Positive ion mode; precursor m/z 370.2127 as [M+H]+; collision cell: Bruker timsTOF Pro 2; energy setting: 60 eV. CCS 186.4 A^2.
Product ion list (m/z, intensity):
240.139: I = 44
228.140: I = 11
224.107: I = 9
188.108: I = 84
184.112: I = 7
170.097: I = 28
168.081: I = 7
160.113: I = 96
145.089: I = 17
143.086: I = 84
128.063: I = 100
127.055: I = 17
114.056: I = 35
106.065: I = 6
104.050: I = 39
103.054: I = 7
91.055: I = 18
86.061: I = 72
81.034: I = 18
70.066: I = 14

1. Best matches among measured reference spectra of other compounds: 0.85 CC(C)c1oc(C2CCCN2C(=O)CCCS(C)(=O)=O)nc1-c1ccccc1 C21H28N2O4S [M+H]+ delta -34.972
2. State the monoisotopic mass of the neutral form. 369.2052
3. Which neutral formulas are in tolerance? C21H27N3O3 (+0.5 ppm), C13H31N5O5S (+2.3 ppm), C16H28ClN7O (+2.8 ppm), C21H27F4N (-6.9 ppm); 44 CHNOPSFCl formulas within 10 ppm
4. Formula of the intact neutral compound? C21H27N3O3
5. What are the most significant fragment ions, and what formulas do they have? 240.139 C16H18NO+, 188.108 C12H14NO+, 160.113 C11H14N+, 104.050 C7H6N+, 86.061 C4H8NO+
6. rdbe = 10
7. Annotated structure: CC(=O)N(C)CC(=O)N1CCCC1c1nc(-c2ccccc2)c(C(C)C)o1
8. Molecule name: N-methyl-N-(2-oxo-2-{2-[4-phenyl-5-(propan-2-yl)-1,3-oxazol-2-yl]pyrrolidin-1-yl}ethyl)acetamide
